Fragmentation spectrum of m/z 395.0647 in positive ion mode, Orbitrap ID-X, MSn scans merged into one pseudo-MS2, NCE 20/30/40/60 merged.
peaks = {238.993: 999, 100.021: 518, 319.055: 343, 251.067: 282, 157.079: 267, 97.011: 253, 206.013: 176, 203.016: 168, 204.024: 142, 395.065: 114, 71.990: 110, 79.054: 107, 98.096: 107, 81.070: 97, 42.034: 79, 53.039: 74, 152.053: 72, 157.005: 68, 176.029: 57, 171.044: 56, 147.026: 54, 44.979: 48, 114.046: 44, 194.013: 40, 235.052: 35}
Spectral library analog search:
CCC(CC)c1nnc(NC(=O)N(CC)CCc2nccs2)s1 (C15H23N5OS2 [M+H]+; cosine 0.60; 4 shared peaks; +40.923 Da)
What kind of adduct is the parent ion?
[M+H]+
Molecular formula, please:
C18H19ClN2O2S2
For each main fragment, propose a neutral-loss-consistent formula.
319.055 C17H16ClO2S+, 238.993 C11H8ClO2S+, 100.021 C4H6NS+
Report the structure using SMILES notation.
CC1(C)CC2(CC(c3cccs3)c3cc(Cl)c(O)cc3O2)NC(=S)N1
